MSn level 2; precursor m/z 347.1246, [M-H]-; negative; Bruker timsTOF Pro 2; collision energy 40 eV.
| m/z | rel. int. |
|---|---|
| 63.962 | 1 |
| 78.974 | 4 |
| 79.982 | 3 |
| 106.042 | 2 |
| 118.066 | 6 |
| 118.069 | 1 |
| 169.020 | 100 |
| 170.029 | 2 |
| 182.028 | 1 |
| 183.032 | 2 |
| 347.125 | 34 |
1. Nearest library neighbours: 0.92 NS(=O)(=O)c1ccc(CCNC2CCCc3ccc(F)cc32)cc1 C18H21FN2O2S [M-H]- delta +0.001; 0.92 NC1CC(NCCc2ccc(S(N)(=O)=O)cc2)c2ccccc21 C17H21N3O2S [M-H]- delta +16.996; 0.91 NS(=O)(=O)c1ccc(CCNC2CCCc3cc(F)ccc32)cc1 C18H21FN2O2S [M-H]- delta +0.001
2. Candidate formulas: C13H24F4N2S2 (+0.5 ppm), C23H18F2O (-2.0 ppm), C18H21FN2O2S (+3.2 ppm), C13H16N8O4 (+7.0 ppm), C11H26FN2O5PS (+10.0 ppm); 84 CHNOPSFCl formulas within 10 ppm
3. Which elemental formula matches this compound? C18H21FN2O2S
4. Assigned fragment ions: 118.066 C8H8N-, 79.982 H2NO2S-, 78.974 HNO2S-
5. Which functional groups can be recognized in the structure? secondary amine, sulfonamide, benzene ring, aryl fluoride
6. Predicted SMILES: CC1Cc2ccc(F)cc2C1NCCc1ccc(S(N)(=O)=O)cc1
